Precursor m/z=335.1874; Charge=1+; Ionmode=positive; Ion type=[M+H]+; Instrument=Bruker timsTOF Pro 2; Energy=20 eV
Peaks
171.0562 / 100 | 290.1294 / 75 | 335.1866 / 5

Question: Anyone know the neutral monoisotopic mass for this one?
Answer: 334.1794
Question: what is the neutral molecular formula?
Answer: C20H22N4O
Question: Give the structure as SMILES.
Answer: N(C)(C)C(CNC(=O)c1ccc(-n2cccn2)cc1)c1ccccc1
